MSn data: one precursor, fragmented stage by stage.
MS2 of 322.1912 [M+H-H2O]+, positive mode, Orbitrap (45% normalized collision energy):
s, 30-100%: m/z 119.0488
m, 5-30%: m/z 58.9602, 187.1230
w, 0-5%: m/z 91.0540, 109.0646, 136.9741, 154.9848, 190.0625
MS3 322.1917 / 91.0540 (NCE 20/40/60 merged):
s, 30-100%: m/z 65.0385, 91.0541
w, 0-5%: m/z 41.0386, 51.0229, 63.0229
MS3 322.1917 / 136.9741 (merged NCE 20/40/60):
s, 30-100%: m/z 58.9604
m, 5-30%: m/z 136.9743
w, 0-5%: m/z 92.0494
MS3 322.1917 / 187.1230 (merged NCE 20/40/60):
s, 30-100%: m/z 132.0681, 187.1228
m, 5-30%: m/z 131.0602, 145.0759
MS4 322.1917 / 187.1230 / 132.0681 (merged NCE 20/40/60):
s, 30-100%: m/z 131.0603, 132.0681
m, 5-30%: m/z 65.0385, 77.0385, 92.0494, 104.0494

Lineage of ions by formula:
C20H24N3O+, minus C13H17N3O gives C7H7+
C20H24N3O+, minus C8H9NO gives C12H15N2+, minus C4H7 gives C8H8N2+
{"formula": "C20H25N3O2", "class": "Benzene and substituted derivatives / Anilides", "smiles": "c1cccc(N)c1NC(=O)CCCCCNC(=O)c1ccc(C)cc1"}
